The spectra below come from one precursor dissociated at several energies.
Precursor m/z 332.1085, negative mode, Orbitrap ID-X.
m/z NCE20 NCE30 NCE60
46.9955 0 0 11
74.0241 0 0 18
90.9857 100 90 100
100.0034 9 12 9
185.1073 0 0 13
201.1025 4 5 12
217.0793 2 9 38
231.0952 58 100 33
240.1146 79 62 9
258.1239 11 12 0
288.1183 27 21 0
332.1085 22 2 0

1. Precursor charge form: [M-H]-
2. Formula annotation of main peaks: 288.1183 C15H18N3OS-, 231.0952 C13H15N2S-, 217.0793 C12H13N2S-, 185.1073 C12H13N2-, 100.0034 C3H2NO3-, 74.0241 C2H4NO2-, 46.9955 CH3S-
3. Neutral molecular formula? C16H19N3O3S
4. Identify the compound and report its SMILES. CCC1CCc2nc(SCC(=O)NCC(=O)O)c(C#N)cc2C1
